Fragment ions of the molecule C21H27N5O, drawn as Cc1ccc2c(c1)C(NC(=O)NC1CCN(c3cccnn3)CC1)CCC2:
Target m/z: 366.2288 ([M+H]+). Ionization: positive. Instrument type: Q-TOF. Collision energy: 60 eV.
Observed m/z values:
#1 205.109: 193 <C10H13N4O+>
#2 162.103: 215 <C9H12N3+>
#3 145.102: 999 <C11H13+>
#4 143.086: 131 <C11H11+>
#5 134.072: 300 <C7H8N3+>
#6 130.078: 531 <C10H10+>
#7 129.070: 175 <C10H9+>
#8 117.070: 214 <C9H9+>
#9 115.055: 129 <C9H7+>
#10 108.056: 920 <C5H6N3+>
#11 105.070: 695 <C8H9+>
#12 81.045: 121 <C4H5N2+>
